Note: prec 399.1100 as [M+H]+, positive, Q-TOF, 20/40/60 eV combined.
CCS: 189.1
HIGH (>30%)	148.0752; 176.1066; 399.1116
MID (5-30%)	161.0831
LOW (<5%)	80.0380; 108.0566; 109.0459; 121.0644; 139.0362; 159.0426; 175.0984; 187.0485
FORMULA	C17H17F3N4O2S
GROUPS	sulfonamide; benzene ring; pyridine; trifluoromethyl
SMILES	c12ccc(NS(=O)(=O)c3ccc(CC(F)(F)F)cc3)cn1c(C(C)C)nn2
